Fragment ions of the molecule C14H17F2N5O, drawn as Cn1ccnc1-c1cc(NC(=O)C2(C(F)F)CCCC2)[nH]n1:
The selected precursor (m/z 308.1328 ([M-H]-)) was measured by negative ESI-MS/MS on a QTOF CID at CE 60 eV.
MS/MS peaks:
92.0254:13[C4H2N3-] 106.0414:7 117.0202:8 118.0406:6[C6H4N3-] 132.0439:16 133.0151:22 147.0678:64[C7H7N4-] 157.0402:33[C9H5N2O-] 161.0708:5[C9H9N2O-] 162.0789:11[C7H8N5-] 172.0630:100[C8H6N5-] 173.0342:43[C7H3N5O-] 185.0831:8 188.0577:38[C8H6N5O-] 197.0707:7 198.0773:5[C10H8N5-] 212.0940:13[C11H10N5-] 224.0950:6 238.1093:10[C13H12N5-] 240.1260:21
CCS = 174.4
